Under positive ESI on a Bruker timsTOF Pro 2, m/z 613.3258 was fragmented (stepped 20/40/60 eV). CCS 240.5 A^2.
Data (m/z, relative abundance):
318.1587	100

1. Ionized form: [2M+Na]+
2. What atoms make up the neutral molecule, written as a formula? C18H21N3O
3. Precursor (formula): C36H42N6NaO2+
4. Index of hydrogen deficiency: 10
